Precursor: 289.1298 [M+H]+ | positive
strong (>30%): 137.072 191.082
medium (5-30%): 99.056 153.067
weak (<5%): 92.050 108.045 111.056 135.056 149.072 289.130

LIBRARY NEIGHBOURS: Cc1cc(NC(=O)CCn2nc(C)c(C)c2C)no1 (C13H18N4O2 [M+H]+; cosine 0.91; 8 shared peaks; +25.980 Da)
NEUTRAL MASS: 288.1222
FORMULA: C14H16N4O3
SMILES: Cc1cc(NC(=O)CCn2nc3c(cc2=O)CCC3)no1
INSTRUMENT: Bruker timsTOF Pro 2
COLLISION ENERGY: 20/40/60 eV combined
CCS: 165.3
